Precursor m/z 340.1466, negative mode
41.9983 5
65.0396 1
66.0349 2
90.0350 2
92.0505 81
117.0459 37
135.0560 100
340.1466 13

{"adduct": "[M-H]-", "candidate_formulas": "C19H20FN3O2 (-0.2 ppm), C11H22ClF2N7O (-1.1 ppm), C14H23F4N3S (-2.9 ppm); 23 CHNOPSFCl formulas within 5 ppm", "formula": "C19H20FN3O2", "diagnostic_ions": "41.9983 = cyanate", "smiles": "NC(=O)c1ccc(NC(=O)N2CCCC2Cc2ccc(F)cc2)cc1", "instrument": "Orbitrap ID-X, MSn scans merged into one pseudo-MS2", "collision_energy": "merged NCE 15/20/40/60"}
